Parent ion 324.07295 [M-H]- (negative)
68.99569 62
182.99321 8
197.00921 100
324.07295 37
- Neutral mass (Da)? 325.0805
- What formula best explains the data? C12H15ClF3N3O2
- Identify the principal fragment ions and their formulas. 197.00921 C6H5ClF3N2-; 68.99569 CF3-
- Output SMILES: Cc1c(Cl)c(C(F)(F)F)nn1CC(=O)NCC1CCCO1
- Which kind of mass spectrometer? Orbitrap ID-X, MSn scans merged into one pseudo-MS2
- Collision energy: stepped or merged NCE 20/30/40/60
